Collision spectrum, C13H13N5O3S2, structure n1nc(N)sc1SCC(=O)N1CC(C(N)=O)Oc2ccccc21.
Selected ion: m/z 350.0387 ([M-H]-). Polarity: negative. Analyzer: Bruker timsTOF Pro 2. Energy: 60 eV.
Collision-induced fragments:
mz = [134.061, 108.045, 118.030, 66.009, 159.057, 132.046, 133.039, 97.982, 107.062, 93.036, 72.976, 117.046]
intensity = [1.000, 0.269, 0.260, 0.242, 0.193, 0.143, 0.097, 0.082, 0.080, 0.075, 0.046, 0.043]
Ion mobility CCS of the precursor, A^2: 172.2
